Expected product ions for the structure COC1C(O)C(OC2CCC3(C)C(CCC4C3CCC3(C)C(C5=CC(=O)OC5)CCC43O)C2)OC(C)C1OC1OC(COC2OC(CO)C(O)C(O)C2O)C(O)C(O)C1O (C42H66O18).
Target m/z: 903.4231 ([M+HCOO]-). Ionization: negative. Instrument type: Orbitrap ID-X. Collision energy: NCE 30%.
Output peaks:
# strong [>30%]
71.0135 89.0241 101.0241 113.0241 161.0452 179.0556
# medium [5-30%]
59.0136 73.0292 85.0291 119.0347 125.0242 143.0345 221.0655 263.0760 323.0961
